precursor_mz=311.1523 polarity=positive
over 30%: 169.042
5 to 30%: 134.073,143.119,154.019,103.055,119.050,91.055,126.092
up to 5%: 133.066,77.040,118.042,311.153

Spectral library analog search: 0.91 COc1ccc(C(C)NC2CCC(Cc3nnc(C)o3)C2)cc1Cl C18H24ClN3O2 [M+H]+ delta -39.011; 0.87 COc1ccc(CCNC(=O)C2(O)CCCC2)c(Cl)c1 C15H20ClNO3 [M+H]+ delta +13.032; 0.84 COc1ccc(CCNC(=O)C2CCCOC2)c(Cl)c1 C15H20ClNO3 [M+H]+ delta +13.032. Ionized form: [M+H]+. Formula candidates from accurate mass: C16H23ClN2O2 (+0.7 ppm), C22H18N2 (-6.4 ppm), C14H22ClF3N2 (+8.6 ppm); 31 CHNOPSFCl formulas within 10 ppm. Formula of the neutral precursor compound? C16H23ClN2O2. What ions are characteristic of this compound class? 91.055 = benzyl/tropylium; 77.040 = phenyl. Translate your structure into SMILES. COc1ccc(C(C)N2CCC(CC(N)=O)CC2)cc1Cl. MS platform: Bruker timsTOF Pro 2. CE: stepped 20/40/60 eV. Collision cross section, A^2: 173.7.
